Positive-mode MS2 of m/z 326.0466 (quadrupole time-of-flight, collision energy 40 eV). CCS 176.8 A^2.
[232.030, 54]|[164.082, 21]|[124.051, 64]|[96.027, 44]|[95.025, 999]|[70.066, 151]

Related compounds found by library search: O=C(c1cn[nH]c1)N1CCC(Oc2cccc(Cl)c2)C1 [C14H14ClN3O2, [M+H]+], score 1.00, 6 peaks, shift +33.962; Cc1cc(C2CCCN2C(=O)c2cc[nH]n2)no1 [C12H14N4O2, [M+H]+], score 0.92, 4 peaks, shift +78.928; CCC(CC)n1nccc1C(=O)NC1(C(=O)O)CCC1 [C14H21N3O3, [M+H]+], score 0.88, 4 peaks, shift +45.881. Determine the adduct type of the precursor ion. [M+H]+. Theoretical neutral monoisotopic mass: 325.0385. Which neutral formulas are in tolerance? C12H12ClN5O2S (-2.2 ppm), C14H13Cl2N3O2 (+2.6 ppm), C8H18F2NO4PS2 (+3.2 ppm), C15H5F2N5O2 (-5.6 ppm), C14H12FNO5S (-8.3 ppm); 88 CHNOPSFCl formulas within 10 ppm. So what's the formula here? C14H13Cl2N3O2. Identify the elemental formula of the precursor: C14H14Cl2N3O2+. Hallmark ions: 70.066 = pyrrolinium (proline/pyrrolidine immonium). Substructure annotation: amide, benzene ring, pyrrolidine, pyrazole, aryl chloride. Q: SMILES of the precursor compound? N1(C(=O)c2cn[nH]c2)CCC(Oc2ccc(Cl)c(Cl)c2)C1.
